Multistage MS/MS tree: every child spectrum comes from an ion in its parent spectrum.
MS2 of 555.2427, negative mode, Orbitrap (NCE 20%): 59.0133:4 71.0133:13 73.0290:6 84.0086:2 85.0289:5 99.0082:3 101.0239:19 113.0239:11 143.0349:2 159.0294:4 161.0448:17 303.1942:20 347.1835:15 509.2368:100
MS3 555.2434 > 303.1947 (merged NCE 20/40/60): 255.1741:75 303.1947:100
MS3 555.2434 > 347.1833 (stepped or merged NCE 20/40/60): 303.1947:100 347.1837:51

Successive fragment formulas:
C27H39O12- -(C8H12O9)-> C19H27O3-
ADDUCT: [M+HCOO]-
FORMULA: C26H38O10
SMILES: C=C1CCC2C(C)(COC3OC(CO)C(O)C(O)C3O)C(O)CCC2(C)C1C(=O)CC1=CCOC1=O
